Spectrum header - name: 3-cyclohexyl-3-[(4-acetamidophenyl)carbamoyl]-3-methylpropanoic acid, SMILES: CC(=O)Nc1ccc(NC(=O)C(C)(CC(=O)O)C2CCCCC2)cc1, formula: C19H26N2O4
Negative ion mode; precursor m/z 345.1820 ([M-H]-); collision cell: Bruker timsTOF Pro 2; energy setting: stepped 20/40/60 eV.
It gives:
• 106.0541 (17) = C6H6N2-
• 149.0722 (100) = C8H9N2O-
• 151.1129 (10) = C10H15O-
• 195.1030 (34) = C11H15O3-
• 244.0855 (5) = C13H12N2O3-
• 301.1936 (16) = C18H25N2O2-
• 327.1725 (10) = C19H23N2O3-
• 345.1827 (71) = C19H25N2O4-
Collision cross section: 190.1
